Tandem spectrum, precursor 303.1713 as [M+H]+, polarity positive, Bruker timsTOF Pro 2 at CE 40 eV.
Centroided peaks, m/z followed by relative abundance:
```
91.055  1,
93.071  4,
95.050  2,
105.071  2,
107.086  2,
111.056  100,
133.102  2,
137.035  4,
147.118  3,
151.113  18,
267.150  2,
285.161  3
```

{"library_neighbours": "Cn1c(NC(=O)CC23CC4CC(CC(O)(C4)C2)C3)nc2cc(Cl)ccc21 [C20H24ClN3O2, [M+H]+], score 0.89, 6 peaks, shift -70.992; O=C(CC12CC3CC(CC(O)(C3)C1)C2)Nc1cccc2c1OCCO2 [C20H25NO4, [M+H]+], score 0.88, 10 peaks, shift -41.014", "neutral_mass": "302.1630", "candidate_formulas": "C10H22N8OS (+1.0 ppm), C17H22N2O3 (+3.2 ppm), C14H26ClF3O (+5.3 ppm), C17H22F4 (-5.8 ppm); 22 CHNOPSFCl formulas within 10 ppm", "formula": "C17H22N2O3", "fragments": "151.113 C10H15O+, 137.035 C6H5N2O2+, 111.056 C5H7N2O+", "smiles": "C12(CC(=O)Nc3cnccc3O)CC3CC(CC(O)(C3)C1)C2"}
